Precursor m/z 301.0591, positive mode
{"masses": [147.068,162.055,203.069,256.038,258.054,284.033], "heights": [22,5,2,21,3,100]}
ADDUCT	[M+H]+
NEUTRAL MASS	300.0528
CANDIDATE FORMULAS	C12H19Cl2FOS (+0.2 ppm), C13H17ClN2S2 (-1.1 ppm), C10H12N4O5S (-3.4 ppm); 34 CHNOPSFCl formulas within 5 ppm
FORMULA	C10H12N4O5S
PRECURSOR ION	C10H13N4O5S+
FRAGMENTS	284.033 C10H10N3O5S+, 256.038 C9H10N3O4S+
CLASS	Organoheterocyclic compounds / Indoles and derivatives
SMILES	CN1c2cc(O)c(N=NC(N)=O)cc2CC1S(=O)(=O)O
NAME	Carbazochrome sulfonic acid
INSTRUMENT	Orbitrap ID-X
COLLISION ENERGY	NCE 15%
